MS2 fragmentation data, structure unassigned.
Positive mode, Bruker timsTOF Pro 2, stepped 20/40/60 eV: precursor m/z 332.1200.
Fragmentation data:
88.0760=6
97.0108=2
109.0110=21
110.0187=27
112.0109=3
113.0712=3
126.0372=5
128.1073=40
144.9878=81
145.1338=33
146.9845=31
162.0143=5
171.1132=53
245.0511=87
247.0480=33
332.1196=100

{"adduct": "[M+H]+", "precursor_ion": "C14H23ClN3O2S+", "formula": "C14H22ClN3O2S", "smiles": "CC(CNC(=O)NCCc1ccc(Cl)s1)N1CCOCC1"}
